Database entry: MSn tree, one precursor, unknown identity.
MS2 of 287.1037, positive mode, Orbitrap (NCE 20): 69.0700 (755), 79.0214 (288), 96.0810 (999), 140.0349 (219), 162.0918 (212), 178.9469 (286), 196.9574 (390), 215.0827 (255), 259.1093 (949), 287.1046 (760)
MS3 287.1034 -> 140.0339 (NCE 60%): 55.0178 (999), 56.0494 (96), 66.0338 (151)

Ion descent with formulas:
C15H15N2O4+ -(C9H9NO)-> C6H6NO3+
{"adduct": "[M+H-H2O]+", "formula": "C15H16N2O5", "smiles": "c1cc(OCC)ccc1NC(=O)CCc1ocnc1C(=O)O"}
